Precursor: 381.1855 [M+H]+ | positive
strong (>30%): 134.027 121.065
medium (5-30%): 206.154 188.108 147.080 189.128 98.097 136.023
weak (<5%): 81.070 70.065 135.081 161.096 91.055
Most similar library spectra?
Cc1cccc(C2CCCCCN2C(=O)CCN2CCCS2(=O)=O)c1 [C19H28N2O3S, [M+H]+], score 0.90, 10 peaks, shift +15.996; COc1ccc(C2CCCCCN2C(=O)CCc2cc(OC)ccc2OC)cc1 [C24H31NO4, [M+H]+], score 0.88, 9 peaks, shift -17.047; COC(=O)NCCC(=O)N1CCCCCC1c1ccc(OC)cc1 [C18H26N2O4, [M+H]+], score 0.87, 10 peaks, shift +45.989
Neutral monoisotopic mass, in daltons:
380.1770
Formulas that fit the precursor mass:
C12H28N8O2S2 (+1.5 ppm), C19H28N2O4S (+3.3 ppm), C17H30FO6P (+4.8 ppm), C19H29ClN4S (-5.1 ppm), C18H31F2O2PS (+8.4 ppm); 80 CHNOPSFCl formulas within 10 ppm
Q: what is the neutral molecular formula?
C19H28N2O4S
What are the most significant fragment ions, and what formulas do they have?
206.154 C13H20NO+; 189.128 C13H17O+; 188.108 C12H14NO+; 147.080 C10H11O+; 134.027 C4H8NO2S+; 121.065 C8H9O+; 98.097 C6H12N+; 81.070 C6H9+
2D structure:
COc1ccc(C2CCCCCN2C(=O)CCN2CCCS2(=O)=O)cc1
Which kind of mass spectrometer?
Bruker timsTOF Pro 2
CE:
40 eV
CCS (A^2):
186.5
